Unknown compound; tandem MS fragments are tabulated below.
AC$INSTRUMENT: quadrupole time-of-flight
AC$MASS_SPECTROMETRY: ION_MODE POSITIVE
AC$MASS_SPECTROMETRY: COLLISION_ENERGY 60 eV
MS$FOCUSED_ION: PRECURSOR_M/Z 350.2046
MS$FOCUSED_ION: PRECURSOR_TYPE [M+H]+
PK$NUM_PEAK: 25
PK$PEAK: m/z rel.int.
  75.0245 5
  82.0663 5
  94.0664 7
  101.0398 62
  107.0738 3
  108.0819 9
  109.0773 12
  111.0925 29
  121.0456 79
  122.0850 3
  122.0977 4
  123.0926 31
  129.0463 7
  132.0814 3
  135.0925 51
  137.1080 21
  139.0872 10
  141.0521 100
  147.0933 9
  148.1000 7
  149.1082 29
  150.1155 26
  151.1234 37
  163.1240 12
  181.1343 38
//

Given [M+H]+, one obtains M = 350.2046 - 1.0073 = 349.1973 Da.
Against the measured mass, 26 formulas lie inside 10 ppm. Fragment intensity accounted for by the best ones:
C14H23N9O2 -0.4 ppm, 87%
C16H26F3N3O2 -1.1 ppm, 76%
C19H25F2N3O +2.2 ppm, 100%
C11H24FN9O3 -3.7 ppm, 76%
C12H22F3N9 +6.6 ppm, 89%
Fragment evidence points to C19H25F2N3O; deviation +2.2 ppm, 8 rings plus double bonds.
What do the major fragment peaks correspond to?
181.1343 C10H17N2O+, loss of C9H9F2N
151.1234 C9H15N2+, loss of C10H11F2NO
150.1155 C9H14N2+, loss of C10H12F2NO
148.1000 C9H12N2+, loss of C10H14F2NO
141.0521 C8H7F2+, loss of C11H19N3O
139.0872 C7H11N2O+, loss of C12H15F2N
111.0925 C6H11N2+, loss of C13H15F2NO
Possible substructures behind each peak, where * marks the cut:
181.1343 *C1CCOC1c1c(C)nn(C)c1C
141.0521 *C(C)c1cc(F)ccc1F
139.0872 *OC(*)c1c(C)nn(C)c1C
111.0925 *c1c(C)nn(C)c1C
We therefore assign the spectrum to Cc1nn(C)c(C)c1C1OCCC1CNC(C)c1cc(F)ccc1F, a compound of formula C19H25F2N3O.
